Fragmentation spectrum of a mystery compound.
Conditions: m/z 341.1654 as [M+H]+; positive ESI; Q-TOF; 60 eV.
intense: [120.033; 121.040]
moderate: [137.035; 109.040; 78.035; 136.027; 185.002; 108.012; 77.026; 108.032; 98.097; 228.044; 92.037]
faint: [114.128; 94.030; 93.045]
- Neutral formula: C15H24N4O3S
- Identify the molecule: 3-tert-butyl-N-[5-(dimethylsulfamoyl)pyridin-2-yl]azetidine-1-carboxamide
- Annotation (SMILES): CN(C)S(=O)(=O)c1ccc(NC(=O)N2CC(C(C)(C)C)C2)nc1
